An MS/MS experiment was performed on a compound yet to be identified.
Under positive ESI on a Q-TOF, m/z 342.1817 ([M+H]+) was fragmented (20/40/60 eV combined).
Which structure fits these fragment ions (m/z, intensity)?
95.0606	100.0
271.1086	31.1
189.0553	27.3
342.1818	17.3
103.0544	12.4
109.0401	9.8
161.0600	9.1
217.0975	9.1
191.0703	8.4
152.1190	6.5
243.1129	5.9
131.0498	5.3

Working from [M+H]+: M = 342.1817 - 1.0073 = 341.1744 Da.
Candidate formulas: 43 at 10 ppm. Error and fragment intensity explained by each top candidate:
C12H23N9OS -0.6 ppm, 100%
C19H23N3O3 +1.4 ppm, 100%
C14H24ClN7O +3.9 ppm, 100%
Equal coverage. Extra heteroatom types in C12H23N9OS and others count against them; C19H23N3O3 stands (+1.4 ppm, RDBE 10).
Going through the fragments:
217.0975 C12H13N2O2+, loss of C7H11NO
191.0703 C11H11O3+, loss of C8H13N3
189.0553 C11H9O3+, loss of C8H15N3
161.0600 C10H9O2+, loss of C9H15N3O
152.1190 C8H14N3+, loss of C11H10O3
103.0544 C8H7+, loss of C11H17N3O3
95.0606 C5H7N2+, loss of C14H17NO3
Fragment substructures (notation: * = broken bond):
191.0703 *C(=O)C1=Cc2cccc(OC)c2OC1
189.0553 *C(=O)C1=Cc2cccc(OC)c2OC1
161.0600 *C1=Cc2cccc(OC)c2OC1
152.1190 *N(Cc1cnn(C)c1)C(C)C
Assigned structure COc1cccc2c1OCC(C(=O)N(Cc1cnn(C)c1)C(C)C)=C2; molecular formula C19H23N3O3.
